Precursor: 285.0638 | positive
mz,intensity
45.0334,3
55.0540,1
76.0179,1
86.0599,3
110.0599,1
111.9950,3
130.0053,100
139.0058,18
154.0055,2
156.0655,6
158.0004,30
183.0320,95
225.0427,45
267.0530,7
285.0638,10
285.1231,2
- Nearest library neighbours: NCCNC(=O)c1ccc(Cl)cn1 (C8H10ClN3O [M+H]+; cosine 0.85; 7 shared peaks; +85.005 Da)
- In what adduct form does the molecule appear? [M+H]+
- Neutral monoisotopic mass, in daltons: 284.0564
- Molecular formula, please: C12H13ClN2O4
- Major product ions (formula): 225.0427 C10H10ClN2O2+, 183.0320 C8H8ClN2O+, 139.0058 C6H4ClN2+
- Observed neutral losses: C2H4O2 (acetic acid) to 225.0427
- SMILES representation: O=C(O)CC1COCCN1C(=O)c1ccc(Cl)cn1
- Instrument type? Orbitrap ID-X
- CE: merged NCE 20/30/60
